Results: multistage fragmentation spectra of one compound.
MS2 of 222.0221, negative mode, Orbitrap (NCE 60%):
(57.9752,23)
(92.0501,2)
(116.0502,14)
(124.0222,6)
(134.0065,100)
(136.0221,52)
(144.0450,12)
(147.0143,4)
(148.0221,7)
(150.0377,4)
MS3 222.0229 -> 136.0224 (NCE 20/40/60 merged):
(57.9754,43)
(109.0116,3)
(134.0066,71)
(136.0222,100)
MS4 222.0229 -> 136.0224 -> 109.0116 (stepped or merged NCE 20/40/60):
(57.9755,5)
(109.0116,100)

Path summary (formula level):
C10H8NO3S- -(C3H2O3)-> C7H6NS- -(CHN)-> C6H5S-
{"adduct": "[M-H]-", "formula": "C10H9NO3S", "smiles": "O=C(O)CN1C(=O)CSc2ccccc21"}
